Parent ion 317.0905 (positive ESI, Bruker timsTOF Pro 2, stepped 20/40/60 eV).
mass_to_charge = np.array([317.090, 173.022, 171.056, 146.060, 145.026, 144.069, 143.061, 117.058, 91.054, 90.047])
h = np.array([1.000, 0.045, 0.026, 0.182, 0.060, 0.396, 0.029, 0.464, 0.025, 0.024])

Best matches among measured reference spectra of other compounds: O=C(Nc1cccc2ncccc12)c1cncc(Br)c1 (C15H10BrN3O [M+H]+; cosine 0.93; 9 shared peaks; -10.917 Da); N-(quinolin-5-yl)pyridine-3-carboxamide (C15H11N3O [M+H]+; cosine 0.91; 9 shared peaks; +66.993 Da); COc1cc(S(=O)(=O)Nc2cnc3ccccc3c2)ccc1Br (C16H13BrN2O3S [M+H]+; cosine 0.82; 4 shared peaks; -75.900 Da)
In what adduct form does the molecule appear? [M+H]+
Candidate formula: C17H11F3N2O
Exercise: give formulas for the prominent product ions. 173.022 C8H4F3O+, 145.026 C7H4F3+, 144.069 C9H8N2+
Can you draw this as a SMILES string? c1nccc2c(NC(=O)c3cccc(C(F)(F)F)c3)cccc12
